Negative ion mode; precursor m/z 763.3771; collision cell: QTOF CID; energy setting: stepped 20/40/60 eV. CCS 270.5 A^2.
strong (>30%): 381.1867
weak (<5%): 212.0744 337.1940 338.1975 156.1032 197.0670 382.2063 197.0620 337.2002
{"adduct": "[2M-H]-", "formula": "C19H30N2O4S", "fragments": "337.1940 C18H29N2O2S-, 212.0744 C10H14NO2S-", "smiles": "CCN(CC(=O)O)C1CCN(S(=O)(=O)c2ccccc2C(C)(C)C)CC1"}
